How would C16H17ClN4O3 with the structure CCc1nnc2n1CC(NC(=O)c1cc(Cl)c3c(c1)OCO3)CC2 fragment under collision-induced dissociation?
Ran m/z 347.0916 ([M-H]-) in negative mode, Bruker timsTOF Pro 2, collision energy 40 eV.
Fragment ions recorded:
- INTENSE (above 30% of base peak): 124.9799 [C6H2ClO-]
- MODERATE (5-30%): 89.0028 [C6HO-] 110.0712 [C5H8N3-] 148.0877 [C8H10N3-] 154.9898 [C7H4ClO2-]
- FAINT (below 5%): 109.0650 134.0727 [C7H8N3-] 191.0926 [C9H11N4O-] 197.9961 [C8H5ClNO3-] 347.0920 [C16H16ClN4O3-]
